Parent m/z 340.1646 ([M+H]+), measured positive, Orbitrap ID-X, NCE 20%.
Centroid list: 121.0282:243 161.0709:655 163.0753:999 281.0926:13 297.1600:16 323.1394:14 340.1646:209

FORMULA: C19H21N3O3
SMILES: CC(C)Oc1ccc(C(=O)NCc2cc(-c3ccco3)n(C)n2)cc1
